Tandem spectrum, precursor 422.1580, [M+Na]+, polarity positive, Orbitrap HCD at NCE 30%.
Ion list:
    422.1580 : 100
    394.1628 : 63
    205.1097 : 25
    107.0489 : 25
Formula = C22H25NO6
Smiles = COc1cc2c(c(OC)c1OC)-c1ccc(OC)c(=O)cc1C(NC(C)=O)CC2
Name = colchicine
Reported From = Colchicum autumnale, Colchicum speciosum, Colchicum ritchii, Colchicum bulbocodium and others
